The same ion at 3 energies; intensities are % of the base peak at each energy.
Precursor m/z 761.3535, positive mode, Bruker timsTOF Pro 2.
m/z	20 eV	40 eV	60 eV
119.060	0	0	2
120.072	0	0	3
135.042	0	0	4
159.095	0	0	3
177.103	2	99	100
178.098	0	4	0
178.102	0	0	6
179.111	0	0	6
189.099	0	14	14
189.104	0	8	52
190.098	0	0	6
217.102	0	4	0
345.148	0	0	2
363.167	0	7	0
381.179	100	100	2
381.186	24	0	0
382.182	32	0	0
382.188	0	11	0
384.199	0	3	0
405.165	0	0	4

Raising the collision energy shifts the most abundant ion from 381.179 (C22H25N2O4+) to 177.103 (C10H13N2O+).
{"adduct": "[2M+H]+", "formula": "C22H24N2O4", "smiles": "CC1(C)Cc2cccc(OCC(=O)Nc3ccccc3N3CCCC3=O)c2O1"}
